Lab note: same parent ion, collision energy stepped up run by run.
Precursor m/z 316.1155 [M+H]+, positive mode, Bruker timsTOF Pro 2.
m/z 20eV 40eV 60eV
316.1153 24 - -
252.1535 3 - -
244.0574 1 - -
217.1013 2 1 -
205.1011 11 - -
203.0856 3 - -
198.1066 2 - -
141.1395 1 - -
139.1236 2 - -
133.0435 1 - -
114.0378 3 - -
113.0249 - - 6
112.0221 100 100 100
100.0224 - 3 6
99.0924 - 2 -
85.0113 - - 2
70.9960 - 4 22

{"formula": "C13H21N3O2S2", "smiles": "Cc1ncc(CN2CCN(S(=O)(=O)CC3CC3)CC2)s1"}
